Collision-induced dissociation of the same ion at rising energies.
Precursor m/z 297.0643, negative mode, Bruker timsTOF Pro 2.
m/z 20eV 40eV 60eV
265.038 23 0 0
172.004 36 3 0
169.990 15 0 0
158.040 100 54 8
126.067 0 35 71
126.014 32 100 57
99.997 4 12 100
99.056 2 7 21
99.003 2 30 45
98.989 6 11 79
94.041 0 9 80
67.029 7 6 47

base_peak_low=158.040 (C5H8N3OS-); base_peak_high=99.997 (C2H2N3S-)
1. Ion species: [M-H]-
2. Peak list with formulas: 265.038 C8H8F3N4OS-; 172.004 C4H5F3NOS-; 169.990 C4H3F3NOS-; 158.040 C5H8N3OS-; 126.067 C5H8N3O-; 99.997 C2H2N3S-; 99.003 C3H3N2S-; 94.041 C4H4N3-
3. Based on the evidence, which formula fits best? C9H13F3N4O2S
4. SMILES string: COCCn1cnnc1SCC(=O)NCC(F)(F)F
